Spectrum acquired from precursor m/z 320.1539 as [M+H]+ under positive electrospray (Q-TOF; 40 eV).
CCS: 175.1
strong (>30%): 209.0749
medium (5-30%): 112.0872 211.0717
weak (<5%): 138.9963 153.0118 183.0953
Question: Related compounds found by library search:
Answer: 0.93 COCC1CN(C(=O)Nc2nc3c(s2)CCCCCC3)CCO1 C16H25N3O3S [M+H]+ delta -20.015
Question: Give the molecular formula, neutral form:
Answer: C15H21N5OS
Question: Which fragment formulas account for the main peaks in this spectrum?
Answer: 209.0749 C10H13N2OS+; 112.0872 C5H10N3+
Question: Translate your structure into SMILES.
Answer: O=C(NCCn1cccn1)Nc1nc2c(s1)CCCCCC2
